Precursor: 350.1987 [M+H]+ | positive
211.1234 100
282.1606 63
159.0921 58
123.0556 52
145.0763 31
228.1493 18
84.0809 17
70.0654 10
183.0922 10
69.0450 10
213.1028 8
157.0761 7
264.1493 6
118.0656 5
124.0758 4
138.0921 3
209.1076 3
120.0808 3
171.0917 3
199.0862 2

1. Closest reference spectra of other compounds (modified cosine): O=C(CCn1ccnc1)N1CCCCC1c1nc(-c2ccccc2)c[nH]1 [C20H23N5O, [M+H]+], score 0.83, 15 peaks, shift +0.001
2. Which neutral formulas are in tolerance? C18H28N3O2P (-1.4 ppm), C20H23N5O (+3.3 ppm), C17H33ClNO2P (-6.6 ppm), C18H33Cl2NO (-7.1 ppm); 27 CHNOPSFCl formulas within 10 ppm
3. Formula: C20H23N5O
4. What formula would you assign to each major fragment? 282.1606 C17H20N3O+, 211.1234 C14H15N2+, 159.0921 C10H11N2+, 145.0763 C9H9N2+, 123.0556 C6H7N2O+
5. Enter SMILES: O=C(CCn1cccn1)N1CCCCC1c1nc(-c2ccccc2)c[nH]1
6. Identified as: 1-[2-(4-phenyl-1H-imidazol-2-yl)piperidin-1-yl]-3-(1H-pyrazol-1-yl)propan-1-one
7. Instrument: Bruker timsTOF Pro 2
8. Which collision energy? 40 eV
9. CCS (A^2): 183.0
